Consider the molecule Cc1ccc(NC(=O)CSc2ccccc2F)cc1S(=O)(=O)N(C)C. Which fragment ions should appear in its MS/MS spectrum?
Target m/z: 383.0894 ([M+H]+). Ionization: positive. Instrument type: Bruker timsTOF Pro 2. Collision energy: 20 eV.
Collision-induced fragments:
#mz	Abund (%)
141.018	79
215.086	100
232.060	44
274.070	19
383.090	71
CCS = 184.1
